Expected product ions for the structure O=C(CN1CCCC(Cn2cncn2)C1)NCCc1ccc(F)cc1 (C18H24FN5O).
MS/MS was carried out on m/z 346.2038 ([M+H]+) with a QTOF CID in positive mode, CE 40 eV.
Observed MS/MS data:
BIG PEAKS: m/z 179.130
MID-SIZE PEAKS: m/z 277.172	223.124	152.087	136.088	110.097
SMALL PEAKS: m/z 138.091	123.061
